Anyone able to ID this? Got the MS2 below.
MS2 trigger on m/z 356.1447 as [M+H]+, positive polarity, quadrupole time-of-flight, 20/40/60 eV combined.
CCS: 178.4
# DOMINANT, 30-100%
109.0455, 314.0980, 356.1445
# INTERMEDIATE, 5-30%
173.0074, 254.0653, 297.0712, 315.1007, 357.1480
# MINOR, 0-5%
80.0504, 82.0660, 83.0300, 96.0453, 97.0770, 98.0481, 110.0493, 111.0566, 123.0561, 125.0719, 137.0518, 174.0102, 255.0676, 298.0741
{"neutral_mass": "355.1366", "precursor_ion": "C16H23FN3O3S+", "fragments": "314.0980 C13H17FN3O3S+; 297.0712 C13H14FN2O3S+; 254.0653 C12H13FNO2S+; 173.0074 C7H6FO2S+; 109.0455 C7H6F+; 82.0660 C5H8N+", "neutral_losses": "C3H6 (propene) to 314.0980", "diagnostic_ions": "109.0455 = fluorobenzyl", "formula": "C16H22FN3O3S", "rdbe": "7", "groups": "sulfonamide; urea; benzene ring; piperidine; aryl fluoride", "smiles": "Cc1ccc(S(=O)(=O)N2CCC3C(C2)NC(=O)N3C(C)C)cc1F"}
